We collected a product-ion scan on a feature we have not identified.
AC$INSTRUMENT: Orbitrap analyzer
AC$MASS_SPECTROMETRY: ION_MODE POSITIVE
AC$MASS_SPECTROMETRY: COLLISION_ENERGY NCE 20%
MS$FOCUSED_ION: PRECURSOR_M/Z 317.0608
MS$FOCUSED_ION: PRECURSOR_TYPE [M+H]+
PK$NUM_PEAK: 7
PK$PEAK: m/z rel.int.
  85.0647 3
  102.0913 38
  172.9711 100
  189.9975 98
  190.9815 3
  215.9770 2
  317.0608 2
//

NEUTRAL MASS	316.0535
PRECURSOR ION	C11H18BrN4O2+
FRAGMENTS	189.9975 C5H9BrN3+; 172.9711 C5H6BrN2+; 102.0913 C5H12NO+
FORMULA	C11H17BrN4O2
RDBE	5
GROUPS	urea, pyrazole, aryl bromide
SMILES	Cn1cc(Br)c(CNC(=O)NC2CCCOC2)n1
